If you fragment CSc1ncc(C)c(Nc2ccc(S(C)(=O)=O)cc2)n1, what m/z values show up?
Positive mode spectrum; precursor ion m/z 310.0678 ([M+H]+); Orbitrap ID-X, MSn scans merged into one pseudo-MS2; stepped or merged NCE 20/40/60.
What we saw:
76.0306 : 10 [C6H4+],
157.0759 : 11,
158.0837 : 22,
216.0590 : 22 [C11H10N3S+],
230.0746 : 22 [C12H12N3S+],
231.0824 : 65 [C12H13N3S+],
247.0773 : 16,
310.0677 : 100 [C13H16N3O2S2+]
